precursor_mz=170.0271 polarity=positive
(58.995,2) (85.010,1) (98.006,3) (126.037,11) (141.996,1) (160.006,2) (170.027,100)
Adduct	[M+H]+
Formula	C7H7NO2S
Smiles	O=C(O)c1cnc(C2CC2)s1
Instrument	Orbitrap ID-X
Collision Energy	NCE 20
